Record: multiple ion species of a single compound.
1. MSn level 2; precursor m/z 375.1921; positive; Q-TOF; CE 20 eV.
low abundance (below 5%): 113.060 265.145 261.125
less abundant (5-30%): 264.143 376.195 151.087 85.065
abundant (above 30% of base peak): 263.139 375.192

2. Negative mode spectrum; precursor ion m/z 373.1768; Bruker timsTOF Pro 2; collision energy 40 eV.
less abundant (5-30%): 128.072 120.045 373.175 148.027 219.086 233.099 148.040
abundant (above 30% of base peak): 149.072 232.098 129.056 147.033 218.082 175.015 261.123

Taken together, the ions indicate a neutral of 374.1848 from 375.1921 as [M+H]+; 374.1841 from 373.1768 as [M-H]-.
FORMULA	C20H26N2O5
FRAGMENTS	from the [M+H]+ precursor, 263.139 C14H19N2O3+, 151.087 C8H11N2O+, 113.060 C6H9O2+, 85.065 C5H9O+
SMILES	O=C(Nc1cccc2c1OCCN2C(=O)C1CCOCC1)C1CCOCC1
